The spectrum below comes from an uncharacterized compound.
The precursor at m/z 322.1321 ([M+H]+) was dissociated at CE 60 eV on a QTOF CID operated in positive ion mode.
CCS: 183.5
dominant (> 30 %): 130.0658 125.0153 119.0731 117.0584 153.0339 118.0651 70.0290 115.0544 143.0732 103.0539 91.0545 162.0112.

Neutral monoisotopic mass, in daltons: 321.1244. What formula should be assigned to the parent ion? C16H21ClN3O2+. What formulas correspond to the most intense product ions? 130.0658 C9H8N+, 125.0153 C7H6Cl+, 119.0731 C8H9N+. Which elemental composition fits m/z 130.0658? C9H8N+. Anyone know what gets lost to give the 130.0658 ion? C7H13ClN2O2. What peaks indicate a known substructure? 125.0153 = chlorobenzyl, 91.0545 = benzyl/tropylium. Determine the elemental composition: C16H20ClN3O2. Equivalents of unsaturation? 8. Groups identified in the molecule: secondary amine, urea, benzene ring, piperidine, morpholine, pyrrolidine, aryl chloride. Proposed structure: c1(C2CN(C(=O)NC3C4CNCC43)CCO2)ccc(Cl)cc1.
